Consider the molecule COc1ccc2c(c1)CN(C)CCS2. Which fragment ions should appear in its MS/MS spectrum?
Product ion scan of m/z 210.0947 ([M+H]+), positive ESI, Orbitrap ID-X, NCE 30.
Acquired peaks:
{44.9793, 2} "CHS+" | {57.0572, 2} "C3H7N+" | {58.0650, 6} "C3H8N+" | {79.0211, 10} | {86.0600, 3} |
{88.0214, 18} "C3H6NS+" | {107.0492, 5} "C7H7O+" | {109.0649, 4} "C7H9O+" | {138.0136, 11} "C7H6OS+" | {153.0371, 100} "C8H9OS+" |
{179.0532, 6} "C10H11OS+" | {210.0956, 16} "C11H16NOS+"
